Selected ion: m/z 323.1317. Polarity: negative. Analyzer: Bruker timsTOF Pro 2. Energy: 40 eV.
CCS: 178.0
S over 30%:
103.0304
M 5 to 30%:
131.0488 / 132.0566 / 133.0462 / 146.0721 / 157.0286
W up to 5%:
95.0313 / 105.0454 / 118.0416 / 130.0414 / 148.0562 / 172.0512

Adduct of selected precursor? [M-H]-. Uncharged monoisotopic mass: 324.1386. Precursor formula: C18H16FN4O-. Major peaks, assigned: 172.0512 C9H6N3O-, 157.0286 C8H3N3O-, 148.0562 C9H7FN-, 146.0721 C8H8N3-, 133.0462 C9H6F-, 132.0566 C7H6N3-, 103.0304 C6H3N2-, 95.0313 C6H4F-. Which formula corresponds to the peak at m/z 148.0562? C9H7FN-. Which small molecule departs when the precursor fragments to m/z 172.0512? C9H10FN. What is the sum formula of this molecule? C18H17FN4O. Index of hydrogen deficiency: 12. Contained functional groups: amide; aniline nitrogen; nitrile; benzene ring; pyridine; aryl fluoride. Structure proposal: c12ccc(F)cc1CCC2NC(=O)CN(C)c1ccc(C#N)cn1. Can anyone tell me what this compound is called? 2-[(5-cyanopyridin-2-yl)(methyl)amino]-N-(5-fluoro-2,3-dihydro-1H-inden-1-yl)acetamide.
